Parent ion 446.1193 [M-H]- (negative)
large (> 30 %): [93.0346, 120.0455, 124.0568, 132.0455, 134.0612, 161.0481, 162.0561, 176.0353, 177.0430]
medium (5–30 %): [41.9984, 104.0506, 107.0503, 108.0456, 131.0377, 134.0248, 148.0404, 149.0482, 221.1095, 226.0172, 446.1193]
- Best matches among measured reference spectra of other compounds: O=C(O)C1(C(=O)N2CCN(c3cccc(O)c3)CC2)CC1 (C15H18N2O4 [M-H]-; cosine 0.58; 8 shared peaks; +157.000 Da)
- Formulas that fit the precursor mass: C21H22FN3O5S (+0.3 ppm), C32H17NO2 (+1.4 ppm), C12H22ClF3N9O2P (-2.0 ppm), C14H25ClF6N3O2P (-2.5 ppm), C16H17F4N7O4 (-2.8 ppm); 128 CHNOPSFCl formulas within 5 ppm
- What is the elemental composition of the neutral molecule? C21H22FN3O5S
- Top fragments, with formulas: 162.0561 C9H8NO2-; 161.0481 C9H7NO2-; 148.0404 C8H6NO2-; 134.0612 C8H8NO-; 132.0455 C8H6NO-; 124.0568 C7H7FN-; 120.0455 C7H6NO-; 107.0503 C7H7O-
- What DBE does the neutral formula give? 12
- Molecular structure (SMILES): Cc1ccc(NC(=O)C2CCCN2S(=O)(=O)c2cc3c(cc2C)NC(=O)CO3)cc1F
- Instrument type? Orbitrap ID-X, MSn scans merged into one pseudo-MS2
- CE: merged NCE 20/40/45/60
